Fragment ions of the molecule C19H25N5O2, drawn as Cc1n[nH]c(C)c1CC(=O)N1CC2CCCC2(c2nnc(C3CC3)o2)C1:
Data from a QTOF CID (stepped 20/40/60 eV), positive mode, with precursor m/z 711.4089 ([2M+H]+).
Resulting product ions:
m/z: 356.209 220.145 711.409 109.077
Intensity: 100 13 3 3
CCS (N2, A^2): 269.3
